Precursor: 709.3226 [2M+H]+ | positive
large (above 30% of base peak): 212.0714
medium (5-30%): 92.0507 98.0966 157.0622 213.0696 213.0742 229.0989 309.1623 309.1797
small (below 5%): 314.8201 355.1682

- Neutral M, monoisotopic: 354.1580
- State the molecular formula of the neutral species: C20H22N2O4
- What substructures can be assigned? carboxylic acid, amide, benzene ring, pyridine
- Assigned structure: O=C(NC1(C(=O)O)CCCCC1)c1cccc(OCc2cccnc2)c1
- Instrument: Bruker timsTOF Pro 2
- CE: 60 eV
- CCS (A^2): 255.5
